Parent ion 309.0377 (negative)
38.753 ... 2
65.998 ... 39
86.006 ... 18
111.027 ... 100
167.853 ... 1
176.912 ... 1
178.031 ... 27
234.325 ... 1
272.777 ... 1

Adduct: [M-H]-
Neutral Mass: 310.0446
Candidate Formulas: C13H14N2O3S2 (+1.3 ppm), C10H18ClF3OS2 (+3.2 ppm), C11H19O4PS2 (-4.1 ppm), C9H13F2N4O2PS (-4.9 ppm), C9H12ClFN4O5 (-9.8 ppm); 84 CHNOPSFCl formulas within 10 ppm
Formula: C13H14N2O3S2
Groups: carboxylic acid, amide, thiophene, thiazole
Smiles: CCc1ccc(C(=O)NCCc2nc(C(=O)O)cs2)s1
Instrument: Bruker timsTOF Pro 2
Collision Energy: 60 eV
Ccs: 195.9
